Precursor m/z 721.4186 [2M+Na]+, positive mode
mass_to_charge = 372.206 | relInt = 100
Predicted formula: C22H27N3O
Major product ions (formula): 372.206 C22H27N3NaO+
Instrument: Bruker timsTOF Pro 2
Which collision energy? 60 eV
Collision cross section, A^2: 269.3
